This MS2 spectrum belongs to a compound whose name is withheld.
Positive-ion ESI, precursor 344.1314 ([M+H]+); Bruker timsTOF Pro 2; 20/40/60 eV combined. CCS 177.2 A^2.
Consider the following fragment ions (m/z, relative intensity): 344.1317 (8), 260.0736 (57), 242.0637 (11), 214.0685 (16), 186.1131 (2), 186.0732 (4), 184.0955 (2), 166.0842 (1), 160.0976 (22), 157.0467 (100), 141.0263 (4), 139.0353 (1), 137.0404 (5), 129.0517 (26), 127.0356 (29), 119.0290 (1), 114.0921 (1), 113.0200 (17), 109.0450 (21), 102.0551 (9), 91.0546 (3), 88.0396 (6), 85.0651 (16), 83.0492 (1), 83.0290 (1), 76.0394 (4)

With [M+H]+ as the ion type, we get M = 344.1314 - 1.0073 = 343.1241.
Tolerance 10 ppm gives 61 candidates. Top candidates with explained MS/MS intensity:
C9H19F2N7O3S +0.9 ppm, 80%
C16H19F2NO5 +2.9 ppm, 98%
C14H21F4NO2S +3.5 ppm, 82%
C10H20F2N5O4P +5.9 ppm, 93%
Of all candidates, C16H19F2NO5 explains the product ions best (+2.9 ppm, RDBE 7).
Which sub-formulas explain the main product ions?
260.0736 C11H12F2NO4+, loss of C5H8O
214.0685 C10H10F2NO2+, loss of C6H10O3
160.0976 C7H14NO3+, loss of C9H6F2O2
157.0467 C8H7F2O+, loss of C8H13NO4
129.0517 C7H7F2+, loss of C9H13NO5
127.0356 C7H5F2+, loss of C9H15NO5
113.0200 C6H3F2+, loss of C10H17NO5
109.0450 C7H6F+, loss of C9H14FNO5; fluorobenzyl
85.0651 C5H9O+, loss of C11H11F2NO4
Likely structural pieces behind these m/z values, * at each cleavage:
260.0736 *N(CC(=O)O)C(=O)C(C)Oc1ccc(F)c(F)c1
214.0685 *CN(*)C(=O)C(C)Oc1ccc(F)c(F)c1
160.0976 *N(CC(=O)O)C1CCOCC1
157.0467 *C(C)Oc1ccc(F)c(F)c1
Output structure CC(Oc1ccc(F)c(F)c1)C(=O)N(CC(=O)O)C1CCOCC1, formula C16H19F2NO5.
